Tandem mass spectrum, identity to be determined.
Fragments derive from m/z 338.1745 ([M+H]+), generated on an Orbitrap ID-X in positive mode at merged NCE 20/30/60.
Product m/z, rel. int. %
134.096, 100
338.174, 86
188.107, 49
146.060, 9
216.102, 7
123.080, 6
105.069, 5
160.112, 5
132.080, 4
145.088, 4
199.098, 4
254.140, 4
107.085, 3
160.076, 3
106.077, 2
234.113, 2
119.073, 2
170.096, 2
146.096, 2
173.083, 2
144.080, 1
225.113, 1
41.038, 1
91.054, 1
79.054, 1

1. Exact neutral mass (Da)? 337.1678
2. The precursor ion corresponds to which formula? C21H24NO3+
3. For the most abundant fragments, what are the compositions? 216.102 C13H14NO2+, 188.107 C12H14NO+, 146.060 C9H8NO+, 134.096 C9H12N+, 123.080 C8H11O+
4. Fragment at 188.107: C12H14NO+
5. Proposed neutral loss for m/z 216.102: C8H10O
6. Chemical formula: C21H23NO3
7. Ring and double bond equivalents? 11
8. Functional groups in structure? ester, lactam, benzene ring
9. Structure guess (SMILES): Cc1ccc(OC(=O)C2CC(=O)N(c3ccc(C)c(C)c3)C2)cc1C
